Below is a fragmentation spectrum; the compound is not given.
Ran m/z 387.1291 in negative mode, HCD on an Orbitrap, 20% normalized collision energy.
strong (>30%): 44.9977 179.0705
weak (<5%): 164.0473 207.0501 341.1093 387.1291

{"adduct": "[M+HCOO]-", "formula": "C16H22O8", "smiles": "CCC(=O)c1ccc(OC2OC(CO)C(O)C(O)C2O)c(OC)c1", "name": "Praeroside"}
